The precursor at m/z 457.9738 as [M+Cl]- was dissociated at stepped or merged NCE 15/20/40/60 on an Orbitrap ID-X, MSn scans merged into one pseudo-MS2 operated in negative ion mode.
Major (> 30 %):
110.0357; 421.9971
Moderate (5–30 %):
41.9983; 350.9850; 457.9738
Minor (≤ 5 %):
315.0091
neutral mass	423.0057
diagnostic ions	41.9983 = cyanate
formula	C17H12Cl3N5O2
class	Benzene and substituted derivatives / Benzophenones
smiles	NC(=O)c1nnn(Cc2cc(Cl)c(C(=O)c3ccc(Cl)cc3)c(Cl)c2)c1N
name	Carboxyamidotriazole
